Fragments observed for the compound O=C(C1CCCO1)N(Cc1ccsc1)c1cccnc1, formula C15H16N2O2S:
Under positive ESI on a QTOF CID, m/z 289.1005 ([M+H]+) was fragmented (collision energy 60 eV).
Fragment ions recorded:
High (over 30%)	97.0111 [C5H5S+]
Mid (5 to 30%)	95.0607 [C5H7N2+]	121.0400 [C6H5N2O+]
Low (up to 5%)	78.0345 [C5H4N+]	94.0528 [C5H6N2+]	96.0449 [C5H6NO+]	119.0611 [C7H7N2+]	133.0757 [C8H9N2+]
Collision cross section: 168.4
